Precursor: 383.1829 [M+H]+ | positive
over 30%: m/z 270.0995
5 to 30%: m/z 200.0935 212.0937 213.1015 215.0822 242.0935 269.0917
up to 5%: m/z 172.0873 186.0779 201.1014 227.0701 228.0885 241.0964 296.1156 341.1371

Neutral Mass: 382.1753
Candidate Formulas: C19H22N6O3 (+0.7 ppm), C15H26F3N4O2P (+2.8 ppm), C13H23N10O2P (+3.4 ppm); 42 CHNOPSFCl formulas within 5 ppm
Formula: C19H22N6O3
Precursor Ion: C19H23N6O3+
Smiles: CC(Oc1ccc2c(c1)OCCn1cc(-c3ncnn3C(C)C)nc1-2)C(N)=O
Instrument: Orbitrap ID-X
Collision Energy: 60% (normalized)
